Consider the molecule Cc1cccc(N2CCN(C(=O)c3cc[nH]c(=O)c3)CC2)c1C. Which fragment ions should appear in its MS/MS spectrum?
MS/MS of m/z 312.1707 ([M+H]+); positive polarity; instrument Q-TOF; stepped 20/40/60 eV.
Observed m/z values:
mz,intensity,formula
94.0294,18,C5H4NO+
122.0243,22,C6H4NO2+
129.0454,4,C8H5N2+
132.0815,8,C9H10N+
133.0891,11,C9H11N+
146.0961,3,C10H12N+
147.0561,3,C8H7N2O+
148.1128,17,C10H14N+
165.0667,4,C8H9N2O2+
173.0717,9,C10H9N2O+
189.1395,4,C12H17N2+
191.0823,21,C10H11N2O2+
269.1290,28,C16H17N2O2+
312.1717,100,C18H22N3O2+
CCS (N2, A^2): 181.2
